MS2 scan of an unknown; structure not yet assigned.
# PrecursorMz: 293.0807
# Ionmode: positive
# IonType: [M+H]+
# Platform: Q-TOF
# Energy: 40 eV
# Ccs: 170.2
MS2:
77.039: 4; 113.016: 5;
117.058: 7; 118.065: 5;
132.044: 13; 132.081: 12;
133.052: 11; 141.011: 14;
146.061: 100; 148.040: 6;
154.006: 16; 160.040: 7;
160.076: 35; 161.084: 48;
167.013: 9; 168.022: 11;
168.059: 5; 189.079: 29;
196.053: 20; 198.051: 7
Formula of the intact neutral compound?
C13H13ClN4O2
Predicted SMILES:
CC1CN(C(=O)Cn2ccnn2)c2cccc(Cl)c2O1
